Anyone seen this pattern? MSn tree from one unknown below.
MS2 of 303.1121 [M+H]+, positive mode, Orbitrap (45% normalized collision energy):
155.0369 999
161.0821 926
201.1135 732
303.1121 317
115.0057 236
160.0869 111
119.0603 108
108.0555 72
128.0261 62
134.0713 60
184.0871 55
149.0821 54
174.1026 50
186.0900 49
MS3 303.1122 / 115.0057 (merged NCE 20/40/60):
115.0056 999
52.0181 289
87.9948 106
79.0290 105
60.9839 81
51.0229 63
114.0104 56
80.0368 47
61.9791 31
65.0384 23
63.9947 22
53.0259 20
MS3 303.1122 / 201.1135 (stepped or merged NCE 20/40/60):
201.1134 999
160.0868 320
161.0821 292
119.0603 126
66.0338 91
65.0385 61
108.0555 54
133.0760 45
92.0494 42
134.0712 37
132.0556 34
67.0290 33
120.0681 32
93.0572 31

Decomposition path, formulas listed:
C14H16ClN6+, minus C10H12N4 gives C4H4ClN2+
C14H16ClN6+, minus C3H3ClN2 gives C11H13N4+
Which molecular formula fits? C14H15ClN6. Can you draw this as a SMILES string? Cc1cc(N2CC(Cn3cc(Cl)cn3)C2)n2nccc2n1.
